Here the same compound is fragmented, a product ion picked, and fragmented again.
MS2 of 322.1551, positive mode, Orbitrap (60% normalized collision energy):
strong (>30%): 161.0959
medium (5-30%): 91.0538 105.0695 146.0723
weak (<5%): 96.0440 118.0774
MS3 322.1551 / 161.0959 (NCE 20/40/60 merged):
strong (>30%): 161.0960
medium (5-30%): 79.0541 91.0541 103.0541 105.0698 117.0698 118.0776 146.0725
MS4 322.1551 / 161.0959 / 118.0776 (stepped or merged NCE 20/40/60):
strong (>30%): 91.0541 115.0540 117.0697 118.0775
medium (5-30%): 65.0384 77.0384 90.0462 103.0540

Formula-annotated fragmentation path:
C19H20N3O2+, minus C8H7N3O gives C11H13O+, minus C2H3O gives C9H10+
{"adduct": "[M+H]+", "formula": "C19H19N3O2", "smiles": "CC(C)(C)c1ccc(C(=O)Nc2cc(-c3ccccn3)no2)cc1", "name": "4-TERT-BUTYL-N-[3-(PYRIDIN-2-YL)-1,2-OXAZOL-5-YL]BENZAMIDE"}
